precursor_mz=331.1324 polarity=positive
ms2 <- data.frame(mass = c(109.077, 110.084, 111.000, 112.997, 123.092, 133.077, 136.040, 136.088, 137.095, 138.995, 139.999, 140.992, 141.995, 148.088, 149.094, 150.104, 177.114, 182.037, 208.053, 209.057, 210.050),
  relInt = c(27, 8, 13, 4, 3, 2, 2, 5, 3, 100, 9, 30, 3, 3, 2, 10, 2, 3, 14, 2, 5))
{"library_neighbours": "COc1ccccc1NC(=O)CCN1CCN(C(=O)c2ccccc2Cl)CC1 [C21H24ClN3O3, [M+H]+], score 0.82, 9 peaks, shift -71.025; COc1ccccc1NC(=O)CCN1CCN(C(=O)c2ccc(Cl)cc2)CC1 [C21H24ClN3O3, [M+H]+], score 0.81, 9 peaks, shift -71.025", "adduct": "[M+H]+", "neutral_mass": "330.1247", "candidate_formulas": "C17H19ClN4O (+1.2 ppm), C9H23ClN6O3S (+3.1 ppm), C12H27O6PS (-4.5 ppm), C18H22N2S2 (+8.1 ppm), C9H20ClFN6O4 (+9.9 ppm); 66 CHNOPSFCl formulas within 10 ppm", "formula": "C17H19ClN4O", "fragments": "208.053 C11H11ClNO+; 148.088 C8H10N3+; 138.995 C7H4ClO+; 136.088 C7H10N3+; 111.000 C6H4Cl+; 109.077 C6H9N2+", "smiles": "N1(C(=O)c2ccc(Cl)cc2)CCN(c2nc(C)cnc2C)CC1", "instrument": "Bruker timsTOF Pro 2", "collision_energy": "40 eV", "ccs": "176.6"}
